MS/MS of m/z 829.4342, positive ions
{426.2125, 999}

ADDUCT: [2M+Na]+
FORMULA: C20H29N5O4
RDBE: 9
INSTRUMENT: Bruker timsTOF Pro 2
COLLISION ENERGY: 40 eV
CCS: 280.9
